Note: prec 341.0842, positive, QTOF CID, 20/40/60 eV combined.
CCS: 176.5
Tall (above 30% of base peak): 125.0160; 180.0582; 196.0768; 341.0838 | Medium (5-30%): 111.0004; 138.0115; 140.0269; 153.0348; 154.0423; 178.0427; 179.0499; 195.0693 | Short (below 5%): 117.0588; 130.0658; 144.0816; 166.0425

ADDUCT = [M+H]+
NEUTRAL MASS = 340.0761
FORMULA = C14H17ClN4O2S
DIAGNOSTIC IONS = 125.0160 = chlorobenzyl
SMILES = C1CN(c2ccc(Cl)cc2)CC1NS(=O)(=O)c1ccnn1C
NAME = N-[1-(4-chlorophenyl)pyrrolidin-3-yl]-1-methyl-1H-pyrazole-5-sulfonamide
